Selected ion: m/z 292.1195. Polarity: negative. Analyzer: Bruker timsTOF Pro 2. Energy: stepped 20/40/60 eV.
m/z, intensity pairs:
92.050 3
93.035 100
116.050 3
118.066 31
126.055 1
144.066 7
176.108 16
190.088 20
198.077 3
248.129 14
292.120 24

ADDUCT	[M-H]-
FORMULA	C15H19NO5
GROUPS	carboxylic acid; amide; benzene ring; morpholine
NAME	2-[4-(2-phenoxypropanoyl)morpholin-3-yl]acetic acid
SMILES	C(=O)(O)CC1COCCN1C(=O)C(C)Oc1ccccc1
